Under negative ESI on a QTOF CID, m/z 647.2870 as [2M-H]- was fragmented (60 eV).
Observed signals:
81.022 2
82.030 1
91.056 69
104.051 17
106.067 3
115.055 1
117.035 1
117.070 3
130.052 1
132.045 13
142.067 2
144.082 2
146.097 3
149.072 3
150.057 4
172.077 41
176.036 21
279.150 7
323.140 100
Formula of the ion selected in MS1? C38H39N4O6-
What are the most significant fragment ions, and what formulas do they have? 323.140 C19H19N2O3-, 172.077 C11H10NO-, 91.056 C7H7-
Ion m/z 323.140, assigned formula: C19H19N2O3-
What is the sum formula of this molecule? C19H20N2O3
Molecule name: 3-{[({[(1R,2R)-2-phenylcyclopropyl]methyl}carbamoyl)amino]methyl}benzoic acid
Give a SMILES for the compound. O=C(NCc1cccc(C(=O)O)c1)NCC1CC1c1ccccc1
